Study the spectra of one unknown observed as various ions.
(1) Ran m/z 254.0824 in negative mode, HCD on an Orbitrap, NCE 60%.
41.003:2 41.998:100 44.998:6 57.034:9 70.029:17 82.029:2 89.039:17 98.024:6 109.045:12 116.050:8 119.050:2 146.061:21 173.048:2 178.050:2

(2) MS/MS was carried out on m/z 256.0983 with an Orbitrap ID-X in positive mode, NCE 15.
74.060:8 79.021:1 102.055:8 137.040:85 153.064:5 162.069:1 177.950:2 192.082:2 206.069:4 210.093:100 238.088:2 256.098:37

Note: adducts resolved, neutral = 255.0897 from 254.0824 as [M-H]-, 255.0910 from 256.0983 as [M+H]+.
formula: C12H14FNO4
fragments: from the [M+H]+ precursor, 210.093 C11H13FNO2+; 137.040 C8H6FO+; 102.055 C4H8NO2+; 74.060 C3H8NO+
smiles: Cc1ccc(F)c(C(=O)NCC(C)(O)C(=O)O)c1
